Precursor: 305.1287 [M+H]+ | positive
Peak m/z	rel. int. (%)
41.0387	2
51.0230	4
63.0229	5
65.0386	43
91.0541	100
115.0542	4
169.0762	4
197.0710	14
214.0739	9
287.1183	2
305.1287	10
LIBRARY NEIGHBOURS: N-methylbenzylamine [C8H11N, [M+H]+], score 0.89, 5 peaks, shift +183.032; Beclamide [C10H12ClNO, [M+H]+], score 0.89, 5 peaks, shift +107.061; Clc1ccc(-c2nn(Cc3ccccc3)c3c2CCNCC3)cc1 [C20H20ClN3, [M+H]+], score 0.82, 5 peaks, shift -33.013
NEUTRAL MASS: 304.1212
CANDIDATE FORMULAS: C8H21FN4O5S (-0.8 ppm), C19H16N2O2 (+0.8 ppm), C16H20ClF3 (+2.8 ppm), C9H22F2N4OS2 (+3.7 ppm); 21 CHNOPSFCl formulas within 5 ppm
FORMULA: C19H16N2O2
FRAGMENTS: 214.0739 C12H10N2O2+; 197.0710 C12H9N2O+; 91.0541 C7H7+; 65.0386 C5H5+; 63.0229 C5H3+
CLASS: Benzopyrazoles / Indazoles
SMILES: c1cccc(Cn2nc(-c3ccc(CO)o3)c3ccccc32)c1
NAME: yc-1
INSTRUMENT: Orbitrap ID-X, MSn scans merged into one pseudo-MS2
COLLISION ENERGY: NCE 20/30/40/60 merged
